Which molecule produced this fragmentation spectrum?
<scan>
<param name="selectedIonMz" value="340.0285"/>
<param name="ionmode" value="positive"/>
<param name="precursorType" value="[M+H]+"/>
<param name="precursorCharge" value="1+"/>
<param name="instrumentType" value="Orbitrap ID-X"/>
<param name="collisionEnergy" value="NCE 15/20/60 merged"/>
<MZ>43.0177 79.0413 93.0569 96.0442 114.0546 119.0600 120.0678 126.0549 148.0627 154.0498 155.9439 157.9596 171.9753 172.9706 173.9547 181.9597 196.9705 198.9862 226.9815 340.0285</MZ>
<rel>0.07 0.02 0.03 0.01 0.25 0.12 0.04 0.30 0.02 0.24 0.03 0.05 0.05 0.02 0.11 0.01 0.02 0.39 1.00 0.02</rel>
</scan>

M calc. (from [M+H]+): 340.0285 - 1.0073 = 339.0212 Da
The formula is C13H14BrN3O3 (-1.9 ppm, RDBE 8).
The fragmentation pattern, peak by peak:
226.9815 C8H8BrN2O+, loss of C5H7NO2
198.9862 C7H8BrN2+, loss of C6H7NO3
154.0498 C7H8NO3+, loss of C6H7BrN2
126.0549 C6H8NO2+, loss of C7H7BrN2O
114.0546 C5H8NO2+, loss of C8H7BrN2O
Fragment-to-structure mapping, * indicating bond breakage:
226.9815 *CC(=O)N(C)c1ccc(Br)cn1
154.0498 *C(=O)COCc1cc(C)on1
126.0549 *COCc1cc(C)on1
114.0546 *OCc1cc(C)on1
All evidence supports C13H14BrN3O3 with the connectivity Cc1cc(COCC(=O)N(C)c2ccc(Br)cn2)no1.
